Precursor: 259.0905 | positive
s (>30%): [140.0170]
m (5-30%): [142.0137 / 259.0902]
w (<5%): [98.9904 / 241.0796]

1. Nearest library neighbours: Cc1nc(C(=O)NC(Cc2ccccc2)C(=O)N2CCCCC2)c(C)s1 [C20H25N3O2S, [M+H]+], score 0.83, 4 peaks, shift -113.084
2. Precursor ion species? [M+H-H2O]+
3. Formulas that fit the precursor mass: C9H19F2O5P (-0.1 ppm), C9H19F3N2S2 (-1.4 ppm), C14H16N2O2S (+2.0 ppm), C11H17FN2O3S (-2.2 ppm), C9H17ClN6S (+5.1 ppm); 35 CHNOPSFCl formulas within 10 ppm
4. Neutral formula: C14H16N2O2S
5. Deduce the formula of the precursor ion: C14H15N2OS+
6. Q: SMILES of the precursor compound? CC(Oc1cccc(C#N)c1)C(=O)N1CCSCC1
7. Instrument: Bruker timsTOF Pro 2
8. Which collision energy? 20 eV
9. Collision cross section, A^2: 153.0
